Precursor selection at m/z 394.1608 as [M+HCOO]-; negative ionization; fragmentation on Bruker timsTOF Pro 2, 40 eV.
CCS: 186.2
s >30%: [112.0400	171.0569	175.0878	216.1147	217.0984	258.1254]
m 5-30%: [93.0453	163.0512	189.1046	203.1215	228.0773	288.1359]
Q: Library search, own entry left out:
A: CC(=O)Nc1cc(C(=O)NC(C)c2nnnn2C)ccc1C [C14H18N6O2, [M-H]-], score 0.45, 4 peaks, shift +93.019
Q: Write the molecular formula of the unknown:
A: C15H22F3N3O3
Q: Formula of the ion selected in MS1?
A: C16H23F3N3O5-
Q: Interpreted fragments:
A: 217.0984 C12H13N2O2-, 216.1147 C12H14N3O-, 175.0878 C10H11N2O-, 112.0400 C5H6NO2-, 93.0453 C5H5N2-
Q: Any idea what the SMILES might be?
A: Cc1noc(C)c1C(C)CNC(=O)C1COCCN1CC(F)(F)F
Q: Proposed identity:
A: N-[2-(3,5-dimethyl-1,2-oxazol-4-yl)propyl]-4-(2,2,2-trifluoroethyl)morpholine-3-carboxamide
